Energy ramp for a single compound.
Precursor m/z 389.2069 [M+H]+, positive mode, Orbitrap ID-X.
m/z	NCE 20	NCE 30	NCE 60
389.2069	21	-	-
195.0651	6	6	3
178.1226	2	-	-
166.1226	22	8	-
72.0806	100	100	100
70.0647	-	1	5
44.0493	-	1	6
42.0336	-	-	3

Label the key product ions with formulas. 166.1226 C10H16NO+, 72.0806 C4H10N+. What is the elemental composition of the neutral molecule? C21H28N2O5. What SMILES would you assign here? O(CCN(C)C)c1ccc(CNC(=O)c2cc(OC)c(OC)c(OC)c2)cc1. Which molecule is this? trimethobenzamide.
